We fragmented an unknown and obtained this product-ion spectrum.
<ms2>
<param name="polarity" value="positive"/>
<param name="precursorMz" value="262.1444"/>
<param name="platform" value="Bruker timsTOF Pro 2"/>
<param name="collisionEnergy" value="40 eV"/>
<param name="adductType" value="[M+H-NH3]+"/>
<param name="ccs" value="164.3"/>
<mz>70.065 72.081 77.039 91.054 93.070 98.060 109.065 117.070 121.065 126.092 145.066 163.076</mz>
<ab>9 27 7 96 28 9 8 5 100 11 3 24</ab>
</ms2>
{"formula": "C15H22N2O3", "smiles": "Cc1cccc(OCCC(=O)NCC(C)(C)C(N)=O)c1"}
